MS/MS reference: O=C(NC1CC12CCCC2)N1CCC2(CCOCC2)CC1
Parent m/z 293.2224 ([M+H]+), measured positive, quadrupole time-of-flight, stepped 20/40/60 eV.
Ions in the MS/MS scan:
MINOR, 0-5%: 77.039; 79.055; 81.070; 91.055; 109.102; 110.098; 112.077; 121.102; 164.108
INTERMEDIATE, 5-30%: 93.071; 95.086; 140.108; 152.108; 293.223
DOMINANT, 30-100%: 182.119
